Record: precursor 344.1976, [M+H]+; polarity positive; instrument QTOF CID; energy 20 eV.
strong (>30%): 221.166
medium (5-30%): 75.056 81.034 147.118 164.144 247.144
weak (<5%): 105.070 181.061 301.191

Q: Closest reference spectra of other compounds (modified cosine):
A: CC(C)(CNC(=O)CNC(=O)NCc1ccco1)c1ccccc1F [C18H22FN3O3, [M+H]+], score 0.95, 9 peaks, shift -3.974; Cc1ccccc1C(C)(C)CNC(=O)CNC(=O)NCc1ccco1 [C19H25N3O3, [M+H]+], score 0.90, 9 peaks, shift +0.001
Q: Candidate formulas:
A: C16H26FN3O4 (-1.2 ppm), C19H25N3O3 (+2.1 ppm), C17H22FN7 (-5.1 ppm), C12H30FN5OS2 (+8.0 ppm); 40 CHNOPSFCl formulas within 10 ppm
Q: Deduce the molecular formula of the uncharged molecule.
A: C19H25N3O3
Q: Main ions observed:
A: 221.166 C13H21N2O+; 164.144 C11H18N+; 147.118 C11H15+; 81.034 C5H5O+; 75.056 C2H7N2O+
Q: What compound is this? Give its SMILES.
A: N(CC(=O)NC(C)C(C)(C)c1ccccc1)C(=O)NCc1ccco1
Q: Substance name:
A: 2-({[(furan-2-yl)methyl]carbamoyl}amino)-N-(3-methyl-3-phenylbutan-2-yl)acetamide
